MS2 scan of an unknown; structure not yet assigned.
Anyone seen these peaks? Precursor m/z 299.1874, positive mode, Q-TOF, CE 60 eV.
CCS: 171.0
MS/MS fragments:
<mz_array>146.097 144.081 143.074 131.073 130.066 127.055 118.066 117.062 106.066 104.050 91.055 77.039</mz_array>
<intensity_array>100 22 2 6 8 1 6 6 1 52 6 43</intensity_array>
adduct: [M+H]+
formula: C17H22N4O
smiles: CC(C)n1ccc(NC(=O)C2CCCN2c2ccccc2)n1
name: 1-phenyl-N-[1-(propan-2-yl)-1H-pyrazol-3-yl]pyrrolidine-2-carboxamide
